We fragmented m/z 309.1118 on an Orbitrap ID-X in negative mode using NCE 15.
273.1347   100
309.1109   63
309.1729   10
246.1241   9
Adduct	[M-H]-
Candidate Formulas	C20H19FS (-0.2 ppm), C14H27ClOS2 (-0.4 ppm), C14H19ClN4O2 (-1.9 ppm), C13H23ClO6 (+2.5 ppm), C11H19F5O4 (-4.1 ppm); 26 CHNOPSFCl formulas within 5 ppm
Formula	C14H19ClN4O2
Neutral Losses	ClH (hydrogen chloride) to 273.1347
Smiles	NC(=O)C(CCCN=C(N)CCl)NC(=O)c1ccccc1
Name	Cl-amidine
